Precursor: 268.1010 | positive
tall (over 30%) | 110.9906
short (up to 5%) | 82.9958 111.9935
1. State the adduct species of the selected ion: [M+H]+
2. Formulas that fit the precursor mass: C13H15ClFN3 (-0.5 ppm), C11H11F2N5O (+2.1 ppm), C8H12F3N5O2 (-2.2 ppm), C13H17NO3S (+3.0 ppm); 17 CHNOPSFCl formulas within 10 ppm
3. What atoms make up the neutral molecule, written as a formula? C13H17NO3S
4. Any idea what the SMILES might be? CCOC(=O)C1(C)CCCN1C(=O)c1cccs1
5. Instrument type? Bruker timsTOF Pro 2
6. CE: 40 eV
7. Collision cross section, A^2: 155.3
